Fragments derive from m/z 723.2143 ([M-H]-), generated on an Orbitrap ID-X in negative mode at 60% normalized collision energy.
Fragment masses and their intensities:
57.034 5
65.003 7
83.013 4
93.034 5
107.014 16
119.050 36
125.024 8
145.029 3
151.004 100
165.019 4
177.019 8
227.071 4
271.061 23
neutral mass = 724.2215
formula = C33H40O18
np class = Shikimates and Phenylpropanoids; Flavonoids; Flavanones
smiles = OC1C(COC(=O)CC(C)(O)CC(=O)O)OC(Oc2cc(O)c3c(c2)OC(c2ccc(O)cc2)CC3=O)C(OC2OC(C)C(O)C(O)C2O)C1O
name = Melitidin
reported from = Citrus reticulata, Citrus deliciosa
